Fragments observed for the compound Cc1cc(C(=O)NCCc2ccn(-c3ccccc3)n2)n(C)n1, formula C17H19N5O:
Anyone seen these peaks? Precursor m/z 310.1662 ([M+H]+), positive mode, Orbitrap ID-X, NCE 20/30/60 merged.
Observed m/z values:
# mz;intensity;assignment
54.034;14.4;C3H4N+
91.054;4.4;
97.076;5.7;C5H9N2+
123.055;100.0;C6H7N2O+
144.081;4.5;
171.092;89.9;C11H11N2+
214.098;11.8;C12H12N3O+
310.167;59.2;C17H20N5O+
